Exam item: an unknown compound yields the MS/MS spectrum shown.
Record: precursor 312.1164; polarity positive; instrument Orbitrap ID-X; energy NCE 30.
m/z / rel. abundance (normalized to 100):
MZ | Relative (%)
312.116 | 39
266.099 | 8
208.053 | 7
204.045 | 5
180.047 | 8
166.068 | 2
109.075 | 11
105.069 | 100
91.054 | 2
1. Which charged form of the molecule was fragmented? [M+H]+
2. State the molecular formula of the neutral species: C17H17N3OS
3. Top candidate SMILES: O=c1c2c3c(sc2nnn1CCc1ccccc1)CCCC3
